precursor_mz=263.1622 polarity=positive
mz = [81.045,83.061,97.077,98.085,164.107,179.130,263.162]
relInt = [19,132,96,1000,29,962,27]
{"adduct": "[M+H]+", "formula": "C12H18N6O", "fragments": "179.130 C9H15N4+; 98.085 C5H10N2+; 83.061 C4H7N2+", "groups": "tertiary amine, piperazine, pyrazole", "smiles": "Cc1noc(C2CN(Cc3cc[nH]n3)CCN2C)n1", "instrument": "Bruker timsTOF Pro 2", "collision_energy": "20/40/60 eV combined", "ccs": "156.8"}
